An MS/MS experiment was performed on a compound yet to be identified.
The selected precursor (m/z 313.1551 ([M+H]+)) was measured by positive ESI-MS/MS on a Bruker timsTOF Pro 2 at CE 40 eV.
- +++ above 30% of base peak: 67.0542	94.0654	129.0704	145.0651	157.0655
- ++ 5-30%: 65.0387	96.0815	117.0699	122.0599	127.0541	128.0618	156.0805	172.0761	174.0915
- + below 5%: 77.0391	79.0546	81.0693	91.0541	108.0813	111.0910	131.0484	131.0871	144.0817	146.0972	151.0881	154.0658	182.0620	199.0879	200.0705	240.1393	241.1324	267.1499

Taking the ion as [M+H]+, the neutral mass is 313.1551 - 1.0073 = 312.1478 Da.
Accurate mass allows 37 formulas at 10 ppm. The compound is C18H20N2O3 (+1.4 ppm, 10 rings plus double bonds).
Top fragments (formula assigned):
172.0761 C11H10NO+, loss of C7H11NO2
157.0655 C11H9O+, loss of C7H12N2O2
145.0651 C10H9O+, loss of C8H12N2O2
129.0704 C10H9+, loss of C8H12N2O3
127.0541 C10H7+, loss of C8H14N2O3
94.0654 C6H8N+, loss of C12H13NO3
67.0542 C5H7+, loss of C13H14N2O3
Putative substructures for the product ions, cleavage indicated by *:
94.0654 *C1(C#N)CCCC1
67.0542 *C1(*)CCCC1
The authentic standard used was rac-(3R,4R)-1-(1-cyanocyclopentanecarbonyl)-4-phenylpyrrolidine-3-carboxylic acid, C18H20N2O3, SMILES N#CC1(C(=O)N2CC(C(=O)O)C(c3ccccc3)C2)CCCC1.
Isomeric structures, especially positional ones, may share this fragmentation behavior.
